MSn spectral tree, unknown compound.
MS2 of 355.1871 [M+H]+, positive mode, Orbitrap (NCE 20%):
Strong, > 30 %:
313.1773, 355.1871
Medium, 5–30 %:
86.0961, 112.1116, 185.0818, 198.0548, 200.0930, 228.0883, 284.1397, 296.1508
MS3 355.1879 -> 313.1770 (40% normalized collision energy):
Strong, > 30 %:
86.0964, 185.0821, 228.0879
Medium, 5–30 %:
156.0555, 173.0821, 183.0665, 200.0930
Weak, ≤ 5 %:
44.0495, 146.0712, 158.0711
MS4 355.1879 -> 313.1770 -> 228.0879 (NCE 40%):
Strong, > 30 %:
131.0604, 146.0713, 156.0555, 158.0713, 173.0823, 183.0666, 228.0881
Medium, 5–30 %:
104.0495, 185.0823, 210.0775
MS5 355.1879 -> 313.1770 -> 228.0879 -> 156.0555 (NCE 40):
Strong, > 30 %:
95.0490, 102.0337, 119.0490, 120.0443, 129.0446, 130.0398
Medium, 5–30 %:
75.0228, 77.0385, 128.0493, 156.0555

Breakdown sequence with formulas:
C18H23N6O2+ -(C2H2O)-> C16H21N6O+ -(C5H11N)-> C11H10N5O+ -(C2H4N2O)-> C9H6N3+
formula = C18H22N6O2
name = N-[(1S)-3-methyl-1-{3-[(4-phenyl-4H-1,2,4-triazol-3-yl)methyl]-1,2,4-oxadiazol-5-yl}butyl]acetamide
smiles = CC(=O)NC(CC(C)C)c1nc(Cc2nncn2-c2ccccc2)no1
